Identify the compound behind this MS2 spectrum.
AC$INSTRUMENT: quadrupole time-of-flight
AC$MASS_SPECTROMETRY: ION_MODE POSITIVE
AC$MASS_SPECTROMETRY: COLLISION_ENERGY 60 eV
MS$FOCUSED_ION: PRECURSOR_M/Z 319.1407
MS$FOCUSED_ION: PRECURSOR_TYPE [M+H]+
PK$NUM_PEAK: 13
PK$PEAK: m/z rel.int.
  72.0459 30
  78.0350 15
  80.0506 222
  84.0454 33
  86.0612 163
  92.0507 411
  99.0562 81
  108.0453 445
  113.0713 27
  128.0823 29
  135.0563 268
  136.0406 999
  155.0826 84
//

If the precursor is [M+H]+, then M = 319.1407 - 1.0073 = 318.1334 Da.
43 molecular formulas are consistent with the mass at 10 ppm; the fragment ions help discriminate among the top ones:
C12H19FN4O5 -1.6 ppm, 100%
C15H18N4O4 +1.9 ppm, 100%
C13H23N2O5P -3.3 ppm, 100%
C10H19ClN8O2 +4.6 ppm, 100%
Coverage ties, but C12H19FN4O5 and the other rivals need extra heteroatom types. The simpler C15H18N4O4 is right (+1.9 ppm; RDBE 9).
Proposed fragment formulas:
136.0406 C7H6NO2+, loss of C8H13N3O2
135.0563 C7H7N2O+, loss of C8H12N2O3
108.0453 C6H6NO+, loss of C9H13N3O3
92.0507 C6H6N+, loss of C9H13N3O4
80.0506 C5H6N+, loss of C10H13N3O4
Assigned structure CCc1nnc(C2CN(C(=O)c3cncc(C)c3O)CCO2)o1; molecular formula C15H18N4O4.
Stereochemistry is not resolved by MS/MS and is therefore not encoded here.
